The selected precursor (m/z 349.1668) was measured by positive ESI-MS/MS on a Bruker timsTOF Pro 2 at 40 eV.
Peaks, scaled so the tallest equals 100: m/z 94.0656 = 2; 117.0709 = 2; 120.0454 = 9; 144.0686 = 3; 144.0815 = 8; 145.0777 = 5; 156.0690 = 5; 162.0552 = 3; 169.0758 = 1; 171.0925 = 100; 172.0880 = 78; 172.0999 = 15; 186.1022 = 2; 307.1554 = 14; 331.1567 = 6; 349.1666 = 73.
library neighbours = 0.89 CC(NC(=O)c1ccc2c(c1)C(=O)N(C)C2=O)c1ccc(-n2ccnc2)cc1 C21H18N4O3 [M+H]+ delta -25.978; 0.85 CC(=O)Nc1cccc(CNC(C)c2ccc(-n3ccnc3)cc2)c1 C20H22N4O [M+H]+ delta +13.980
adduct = [M+H]+
candidate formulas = C15H23F3N4S (-0.1 ppm), C20H20N4O2 (+2.6 ppm), C20H28OS2 (+3.9 ppm); 60 CHNOPSFCl formulas within 10 ppm
formula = C20H20N4O2
fragments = 172.0999 C11H12N2+, 172.0880 C10H10N3+, 171.0925 C11H11N2+
smiles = CC(=O)Nc1ccc(C(=O)NC(C)c2ccc(-n3ccnc3)cc2)cc1
name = 4-acetamido-N-{1-[4-(1H-imidazol-1-yl)phenyl]ethyl}benzamide
